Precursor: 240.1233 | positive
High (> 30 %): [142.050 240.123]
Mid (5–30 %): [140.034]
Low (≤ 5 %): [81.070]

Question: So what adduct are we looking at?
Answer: [M+H]+
Question: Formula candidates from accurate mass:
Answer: C12H17NO4 (+1.1 ppm), C10H19F2NOS (+2.0 ppm), C9H18FNO5 (-3.7 ppm), C13H13N5 (-4.5 ppm), C7H18ClN5O2 (+4.7 ppm)
Question: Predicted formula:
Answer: C12H17NO4
Question: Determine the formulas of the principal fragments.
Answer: 142.050 C6H8NO3+; 140.034 C6H6NO3+
Question: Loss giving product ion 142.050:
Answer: C6H10O
Question: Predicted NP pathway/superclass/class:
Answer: Alkaloids > Nicotinic acid alkaloids
Question: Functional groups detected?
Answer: alcohol, pyridine
Question: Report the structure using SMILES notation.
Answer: Cc1cc2c(c(=O)[nH]1)OC(C(O)CC(C)C)O2
Question: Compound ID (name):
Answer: Dihydroisoflavipucine
Question: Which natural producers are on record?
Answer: Aspergillus terreus
Question: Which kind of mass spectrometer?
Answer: Orbitrap ID-X
Question: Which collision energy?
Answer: NCE 20%
